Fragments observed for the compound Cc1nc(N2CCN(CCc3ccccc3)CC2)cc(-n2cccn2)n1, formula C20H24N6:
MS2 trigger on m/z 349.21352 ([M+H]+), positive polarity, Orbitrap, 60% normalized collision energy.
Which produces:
Masse 69.04431 Int. 3 [C3H5N2+]
Masse 93.04438 Int. 10 [C5H5N2+]
Masse 105.06950 Int. 38 [C8H9+]
Masse 161.08200 Int. 6 [C8H9N4+]
Masse 174.10269 Int. 4 [C10H12N3+]
Masse 175.09778 Int. 5 [C9H11N4+]
Masse 202.10872 Int. 100 [C10H12N5+]
Masse 228.12450 Int. 12 [C12H14N5+]
